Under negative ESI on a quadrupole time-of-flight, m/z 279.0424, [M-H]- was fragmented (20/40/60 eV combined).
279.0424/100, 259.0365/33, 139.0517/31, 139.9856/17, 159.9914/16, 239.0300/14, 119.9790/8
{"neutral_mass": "280.0493", "formula": "C10H11F3N2O2S", "fragments": "259.0365 C10H9F2N2O2S-; 159.9914 C5H2F2N2S-; 139.9856 C5HFN2S-", "neutral_losses": "FH (hydrogen fluoride) to 259.0365", "groups": "amide; thiazole; trifluoromethyl", "smiles": "Cc1nc(NC(=O)C2CCCO2)sc1C(F)(F)F"}
